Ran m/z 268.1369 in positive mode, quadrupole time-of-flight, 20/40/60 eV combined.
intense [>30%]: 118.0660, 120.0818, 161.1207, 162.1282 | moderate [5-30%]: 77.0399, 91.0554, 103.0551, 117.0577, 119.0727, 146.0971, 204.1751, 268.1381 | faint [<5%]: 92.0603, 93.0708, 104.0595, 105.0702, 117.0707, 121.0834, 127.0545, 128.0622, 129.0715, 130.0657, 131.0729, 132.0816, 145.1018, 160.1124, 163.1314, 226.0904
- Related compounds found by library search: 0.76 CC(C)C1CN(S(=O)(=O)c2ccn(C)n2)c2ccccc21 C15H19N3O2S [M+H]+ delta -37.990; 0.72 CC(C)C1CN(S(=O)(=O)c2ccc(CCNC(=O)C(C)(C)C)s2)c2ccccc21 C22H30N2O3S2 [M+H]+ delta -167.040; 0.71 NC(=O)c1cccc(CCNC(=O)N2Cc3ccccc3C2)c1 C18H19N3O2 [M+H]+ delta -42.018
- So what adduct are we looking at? [M+H-NH3]+
- Which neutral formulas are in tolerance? C12H18F2N6 (+0.3 ppm), C14H21F5 (-0.6 ppm), C14H24N2O2S (+1.1 ppm), C19H21FO (-5.2 ppm), C11H23ClF2N4 (-6.2 ppm); 21 CHNOPSFCl formulas within 10 ppm
- Based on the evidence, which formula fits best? C14H24N2O2S
- Diagnostic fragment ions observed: 91.0554 = benzyl/tropylium; 77.0399 = phenyl
- Structural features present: primary amine; sulfonamide; benzene ring
- Which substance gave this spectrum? N-{2-amino-2-[4-(propan-2-yl)phenyl]ethyl}propane-1-sulfonamide
- Which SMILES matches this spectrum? CCCS(=O)(=O)NCC(N)c1ccc(C(C)C)cc1
